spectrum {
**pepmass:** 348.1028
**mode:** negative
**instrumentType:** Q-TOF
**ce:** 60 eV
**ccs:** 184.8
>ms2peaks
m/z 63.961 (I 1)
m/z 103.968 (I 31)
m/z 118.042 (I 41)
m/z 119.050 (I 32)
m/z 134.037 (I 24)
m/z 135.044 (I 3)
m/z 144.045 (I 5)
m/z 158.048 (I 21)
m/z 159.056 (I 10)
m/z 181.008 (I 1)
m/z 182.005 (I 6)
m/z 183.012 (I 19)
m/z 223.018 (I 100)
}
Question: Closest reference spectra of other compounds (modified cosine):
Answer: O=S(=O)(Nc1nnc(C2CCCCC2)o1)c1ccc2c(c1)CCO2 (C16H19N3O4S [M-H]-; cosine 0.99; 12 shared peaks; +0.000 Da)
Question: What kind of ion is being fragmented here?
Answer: [M-H]-
Question: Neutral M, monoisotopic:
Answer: 349.1096
Question: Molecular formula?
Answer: C16H19N3O4S
Question: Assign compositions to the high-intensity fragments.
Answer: 183.012 C8H7O3S-, 182.005 C6H4N3O2S-, 119.050 C8H7O-, 118.042 C6H4N3-
Question: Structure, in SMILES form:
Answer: O=S(=O)(Nc1nnc(CC2CCCC2)o1)c1ccc2c(c1)CCO2
